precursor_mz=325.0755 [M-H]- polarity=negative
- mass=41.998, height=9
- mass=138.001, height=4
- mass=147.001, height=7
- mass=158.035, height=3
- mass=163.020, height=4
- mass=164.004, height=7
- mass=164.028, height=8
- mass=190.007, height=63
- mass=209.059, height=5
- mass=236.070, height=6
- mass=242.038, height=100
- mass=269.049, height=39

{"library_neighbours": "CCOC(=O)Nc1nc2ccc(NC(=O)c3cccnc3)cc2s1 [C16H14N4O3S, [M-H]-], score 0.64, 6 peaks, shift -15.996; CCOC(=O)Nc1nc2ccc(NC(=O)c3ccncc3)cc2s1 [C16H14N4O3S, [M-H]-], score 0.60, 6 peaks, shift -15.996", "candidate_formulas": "C14H16FN2O4P (-1.2 ppm), C16H14N4O2S (-3.0 ppm), C10H13F3N4O5 (-3.2 ppm), C16H11FN4O3 (+3.9 ppm); 40 CHNOPSFCl formulas within 5 ppm", "formula": "C16H14N4O2S", "diagnostic_ions": "41.998 = cyanate", "smiles": "CCC(=O)Nc1nc2ccc(NC(=O)c3cccnc3)cc2s1", "instrument": "Orbitrap ID-X", "collision_energy": "60% (normalized)"}
